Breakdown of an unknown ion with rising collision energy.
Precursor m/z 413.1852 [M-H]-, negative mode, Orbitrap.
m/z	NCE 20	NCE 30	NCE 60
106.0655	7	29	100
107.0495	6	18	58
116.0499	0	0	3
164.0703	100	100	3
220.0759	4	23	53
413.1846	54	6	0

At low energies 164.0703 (C9H10NO2-) dominates the spectrum; 106.0655 (C7H8N-) does so at high energies.
{"formula": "C26H26N2O3", "smiles": "c1cccc2c(C(CNC(=O)COc3ccccc3C)c3ccc(OC)cc3)c[nH]c12"}
